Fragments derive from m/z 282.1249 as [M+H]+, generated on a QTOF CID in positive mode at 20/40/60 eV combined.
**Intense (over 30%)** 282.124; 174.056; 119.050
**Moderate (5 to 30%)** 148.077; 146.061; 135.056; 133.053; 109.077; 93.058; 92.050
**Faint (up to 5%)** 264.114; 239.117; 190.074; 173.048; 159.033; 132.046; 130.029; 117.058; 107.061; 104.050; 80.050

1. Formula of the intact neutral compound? C16H15N3O2
2. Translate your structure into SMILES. COc1ccc2cc(C(=O)NCc3cccnc3)[nH]c2c1
